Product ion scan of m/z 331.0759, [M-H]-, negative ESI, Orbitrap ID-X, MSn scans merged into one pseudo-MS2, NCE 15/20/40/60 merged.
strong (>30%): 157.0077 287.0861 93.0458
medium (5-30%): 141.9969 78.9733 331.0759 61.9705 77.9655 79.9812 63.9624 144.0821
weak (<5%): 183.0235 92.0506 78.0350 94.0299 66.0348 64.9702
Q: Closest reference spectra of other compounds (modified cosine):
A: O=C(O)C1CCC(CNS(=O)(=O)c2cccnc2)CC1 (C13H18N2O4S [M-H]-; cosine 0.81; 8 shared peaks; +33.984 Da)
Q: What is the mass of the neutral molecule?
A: 332.0831
Q: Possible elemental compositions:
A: C16H16N2O4S (+0.3 ppm), C15H14FN4O2P (-2.0 ppm), C10H17N6O3PS (+3.4 ppm), C17H12N6S (-3.7 ppm), C13H14F6O3 (-4.6 ppm); 47 CHNOPSFCl formulas within 5 ppm
Q: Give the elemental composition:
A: C16H16N2O4S
Q: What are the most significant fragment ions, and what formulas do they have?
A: 287.0861 C15H15N2O2S-; 157.0077 C5H5N2O2S-; 141.9969 C5H4NO2S-; 78.9733 HNO2S-; 61.9705 NOS-
Q: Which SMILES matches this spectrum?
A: O=C(O)c1ncccc1S(=O)(=O)NC1CCc2ccccc2C1
